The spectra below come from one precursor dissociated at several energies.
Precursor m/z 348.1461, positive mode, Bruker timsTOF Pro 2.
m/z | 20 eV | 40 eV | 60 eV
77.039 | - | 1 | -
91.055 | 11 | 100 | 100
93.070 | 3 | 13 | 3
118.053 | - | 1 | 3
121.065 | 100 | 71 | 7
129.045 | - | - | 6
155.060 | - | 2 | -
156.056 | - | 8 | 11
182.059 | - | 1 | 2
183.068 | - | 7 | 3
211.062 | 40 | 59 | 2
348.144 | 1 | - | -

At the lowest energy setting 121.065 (C8H9O+) is the base peak; at the highest, 91.055 (C7H7+) is.
Q: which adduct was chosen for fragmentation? [M+H]+. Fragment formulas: 211.062 C11H7N4O+; 156.056 C9H6N3+; 121.065 C8H9O+; 93.070 C7H9+; 91.055 C7H7+. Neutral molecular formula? C19H17N5O2. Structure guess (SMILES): COc1ccccc1CNC(=O)c1ccc(-n2ncc(C#N)c2N)cc1.
